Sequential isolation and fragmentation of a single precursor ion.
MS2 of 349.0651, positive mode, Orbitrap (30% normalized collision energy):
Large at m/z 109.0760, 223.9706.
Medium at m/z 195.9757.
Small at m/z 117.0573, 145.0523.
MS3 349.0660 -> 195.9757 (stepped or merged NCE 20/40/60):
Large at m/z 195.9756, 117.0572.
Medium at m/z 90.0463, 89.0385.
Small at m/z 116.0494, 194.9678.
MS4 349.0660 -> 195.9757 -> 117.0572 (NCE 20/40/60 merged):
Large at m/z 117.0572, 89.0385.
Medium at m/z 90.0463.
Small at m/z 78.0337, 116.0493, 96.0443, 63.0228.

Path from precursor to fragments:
C15H18BrN4O+ -(C7H11N3O)-> C8H7BrN+ -(Br)-> C8H7N+
adduct	[M+H]+
formula	C15H17BrN4O
smiles	c1nn(C)cc1CCNC(=O)c1cc(Br)cnc1C1CC1
